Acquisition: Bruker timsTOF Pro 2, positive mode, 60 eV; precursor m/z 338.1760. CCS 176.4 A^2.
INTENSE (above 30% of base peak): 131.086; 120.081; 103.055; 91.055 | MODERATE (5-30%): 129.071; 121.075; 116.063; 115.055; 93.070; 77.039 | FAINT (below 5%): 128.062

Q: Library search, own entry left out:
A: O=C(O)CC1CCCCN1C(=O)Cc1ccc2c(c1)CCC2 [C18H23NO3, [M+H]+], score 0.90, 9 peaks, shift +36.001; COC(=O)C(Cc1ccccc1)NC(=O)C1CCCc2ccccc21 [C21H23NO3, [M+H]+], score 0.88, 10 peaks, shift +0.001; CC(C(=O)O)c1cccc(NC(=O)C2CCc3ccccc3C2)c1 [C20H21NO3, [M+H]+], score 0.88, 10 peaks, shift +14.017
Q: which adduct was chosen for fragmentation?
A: [M+H]+
Q: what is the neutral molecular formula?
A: C21H23NO3
Q: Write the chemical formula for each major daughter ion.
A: 131.086 C10H11+; 120.081 C8H10N+; 91.055 C7H7+
Q: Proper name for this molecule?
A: methyl (2S)-2-[2-(2,3-dihydro-1H-inden-5-yl)acetamido]-3-phenylpropanoate
Q: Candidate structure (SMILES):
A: c12cc(CC(=O)NC(Cc3ccccc3)C(=O)OC)ccc1CCC2
